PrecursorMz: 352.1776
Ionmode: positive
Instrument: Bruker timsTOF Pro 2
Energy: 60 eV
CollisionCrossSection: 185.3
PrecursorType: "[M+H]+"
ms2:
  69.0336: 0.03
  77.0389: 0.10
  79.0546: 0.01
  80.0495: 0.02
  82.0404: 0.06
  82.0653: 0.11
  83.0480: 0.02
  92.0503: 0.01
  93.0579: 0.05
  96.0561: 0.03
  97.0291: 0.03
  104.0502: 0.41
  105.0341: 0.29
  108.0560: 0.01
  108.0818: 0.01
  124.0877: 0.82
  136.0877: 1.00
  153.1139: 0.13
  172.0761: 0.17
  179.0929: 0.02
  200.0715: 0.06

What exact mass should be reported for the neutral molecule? 351.1695. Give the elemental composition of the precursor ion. C19H22N5O2+. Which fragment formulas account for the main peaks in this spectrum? 200.0715 C12H10NO2+, 172.0761 C11H10NO+, 153.1139 C7H13N4+, 136.0877 C7H10N3+, 124.0877 C6H10N3+, 82.0653 C5H8N+, 82.0404 C3H4N3+, 77.0389 C6H5+. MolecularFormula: C19H21N5O2. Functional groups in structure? amide; benzene ring. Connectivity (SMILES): Cc1oc(-c2ccccc2)nc1CC(=O)NCc1nnc2n1CCCC2.
